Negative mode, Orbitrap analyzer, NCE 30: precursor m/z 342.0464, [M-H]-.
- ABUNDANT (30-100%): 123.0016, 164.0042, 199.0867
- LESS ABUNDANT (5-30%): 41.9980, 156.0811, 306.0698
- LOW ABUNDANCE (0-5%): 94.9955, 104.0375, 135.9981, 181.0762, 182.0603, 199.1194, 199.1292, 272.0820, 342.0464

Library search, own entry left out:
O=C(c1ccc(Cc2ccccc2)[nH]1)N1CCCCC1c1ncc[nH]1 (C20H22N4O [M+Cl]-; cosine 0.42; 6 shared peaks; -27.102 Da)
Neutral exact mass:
343.0546
Give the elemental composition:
C17H14ClN3OS
What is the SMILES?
O=C(CNc1cccc2ccccc12)NN=Cc1ccc(Cl)s1
